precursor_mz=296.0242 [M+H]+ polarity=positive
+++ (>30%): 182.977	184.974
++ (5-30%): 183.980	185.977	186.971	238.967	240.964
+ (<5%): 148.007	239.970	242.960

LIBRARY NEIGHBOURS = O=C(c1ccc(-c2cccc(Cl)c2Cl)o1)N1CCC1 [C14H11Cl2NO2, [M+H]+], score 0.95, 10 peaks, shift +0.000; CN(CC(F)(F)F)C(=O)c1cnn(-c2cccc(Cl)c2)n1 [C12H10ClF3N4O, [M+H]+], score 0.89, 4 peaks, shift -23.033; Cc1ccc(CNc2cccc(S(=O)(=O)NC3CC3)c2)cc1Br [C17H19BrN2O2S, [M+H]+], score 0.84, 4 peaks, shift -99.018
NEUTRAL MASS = 295.0167
FORMULA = C14H11Cl2NO2
FRAGMENTS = 238.967 C11H5Cl2O2+; 182.977 C9H5Cl2+
GROUPS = amide, benzene ring, furan, aryl chloride
SMILES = O=C(NC1CC1)c1ccc(-c2cc(Cl)ccc2Cl)o1
NAME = N-cyclopropyl-5-(2,5-dichlorophenyl)furan-2-carboxamide
INSTRUMENT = Bruker timsTOF Pro 2
COLLISION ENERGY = 40 eV
CCS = 165.4
